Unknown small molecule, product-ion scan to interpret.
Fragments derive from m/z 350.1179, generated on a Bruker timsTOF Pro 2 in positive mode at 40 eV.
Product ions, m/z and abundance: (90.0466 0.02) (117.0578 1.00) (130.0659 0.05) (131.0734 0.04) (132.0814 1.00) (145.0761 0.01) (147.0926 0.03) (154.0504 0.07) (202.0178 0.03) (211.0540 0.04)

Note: [M+H]+ assumed; M = 350.1179 - 1.0073 = 349.1106 Da.
Accurate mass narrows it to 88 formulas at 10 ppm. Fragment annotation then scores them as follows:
C16H17ClFN5O +0.2 ppm, 100%
C11H14F3N7O3 -1.1 ppm, 100%
C14H13F2N7O2 +2.1 ppm, 100%
C16H19N3O4S +2.9 ppm, 100%
C11H14F3N7O3 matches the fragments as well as C16H19N3O4S; still, the formula is C16H19N3O4S (+2.9 ppm, RDBE 9).
Fragment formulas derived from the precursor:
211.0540 C9H11N2O2S+, loss of C7H9NO2
132.0814 C9H10N+, loss of C7H10N2O4S
131.0734 C9H9N+, loss of C7H11N2O4S
130.0659 C9H8N+, loss of C7H12N2O4S
117.0578 C8H7N+, loss of C8H13N2O4S
Which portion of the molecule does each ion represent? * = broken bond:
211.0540 *S(=O)(=O)NCC1(c2ccccn2)CC1
132.0814 *CC1(c2ccccn2)CC1
131.0734 *CC1(c2ccccn2)CC1
130.0659 *CC1(c2ccccn2)CC1
Output: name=methyl 1-methyl-4-({[1-(pyridin-2-yl)cyclopropyl]methyl}sulfamoyl)-1H-pyrrole-2-carboxylate; formula=C16H19N3O4S; smiles=COC(=O)c1cc(S(=O)(=O)NCC2(c3ccccn3)CC2)cn1C
